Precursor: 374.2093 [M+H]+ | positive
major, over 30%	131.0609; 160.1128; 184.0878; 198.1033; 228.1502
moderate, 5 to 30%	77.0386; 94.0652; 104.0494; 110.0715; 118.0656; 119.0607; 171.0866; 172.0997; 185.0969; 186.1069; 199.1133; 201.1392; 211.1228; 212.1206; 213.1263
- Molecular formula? C21H23N7
- Which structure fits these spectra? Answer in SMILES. c1(CCC)c(NCc2nnnn2-c2ccccc2)cnn1-c1ccccc1C
- Instrument: Bruker timsTOF Pro 2
- Energy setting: 40 eV
- Collision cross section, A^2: 194.0
